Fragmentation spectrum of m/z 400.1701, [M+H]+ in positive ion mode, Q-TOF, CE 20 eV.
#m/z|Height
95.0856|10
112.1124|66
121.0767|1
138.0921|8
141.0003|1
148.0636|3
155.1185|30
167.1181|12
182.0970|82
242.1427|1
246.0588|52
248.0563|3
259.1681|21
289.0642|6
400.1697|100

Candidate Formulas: C11H23F6N7S (-2.9 ppm), C21H25N3O3S (+2.9 ppm), C17H25N3O8 (-3.4 ppm), C11H20F3N9O4 (+9.5 ppm); 105 CHNOPSFCl formulas within 10 ppm
Formula: C21H25N3O3S
Smiles: O=S(=O)(Nc1ccccc1CNC(=O)N1CC(CC2CC2)C1)c1ccccc1
Name: N-[(2-benzenesulfonamidophenyl)methyl]-3-(cyclopropylmethyl)azetidine-1-carboxamide
